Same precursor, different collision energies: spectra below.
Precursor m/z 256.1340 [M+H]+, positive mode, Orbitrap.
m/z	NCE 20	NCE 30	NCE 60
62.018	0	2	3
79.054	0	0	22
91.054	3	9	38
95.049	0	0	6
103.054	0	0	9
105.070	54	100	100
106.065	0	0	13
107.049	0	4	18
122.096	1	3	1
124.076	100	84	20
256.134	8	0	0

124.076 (C7H10NO+) dominates at low energy and 105.070 (C8H9+) at high energy.
Question: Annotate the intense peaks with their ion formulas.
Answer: 124.076 C7H10NO+; 107.049 C7H7O+; 106.065 C7H8N+; 105.070 C8H9+; 91.054 C7H7+; 79.054 C6H7+
Question: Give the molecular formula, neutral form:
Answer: C16H17NO2
Question: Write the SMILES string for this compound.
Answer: Cc1ccc(O)c(NC(=O)CCc2ccccc2)c1
